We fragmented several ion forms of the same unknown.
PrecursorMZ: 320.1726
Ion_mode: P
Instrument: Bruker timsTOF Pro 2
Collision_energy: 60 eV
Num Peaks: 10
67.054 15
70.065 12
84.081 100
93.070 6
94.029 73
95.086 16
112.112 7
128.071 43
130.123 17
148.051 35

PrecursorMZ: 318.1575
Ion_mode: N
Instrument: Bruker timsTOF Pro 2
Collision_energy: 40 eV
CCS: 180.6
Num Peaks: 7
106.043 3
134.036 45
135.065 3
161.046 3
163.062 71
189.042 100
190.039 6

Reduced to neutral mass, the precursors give 319.1653 from 320.1726 as [M+H]+; 319.1648 from 318.1575 as [M-H]-.
Question: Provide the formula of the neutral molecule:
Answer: C15H21N5O3
Question: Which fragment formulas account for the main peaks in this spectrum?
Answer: from the [M+H]+ precursor, 148.051 C7H6N3O+, 130.123 C7H16NO+, 128.071 C6H10NO2+, 94.029 C5H4NO+, 84.081 C5H10N+
Question: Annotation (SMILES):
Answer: O=C(NCc1nc(-c2ccco2)n[nH]1)N1CCCCC1CCO
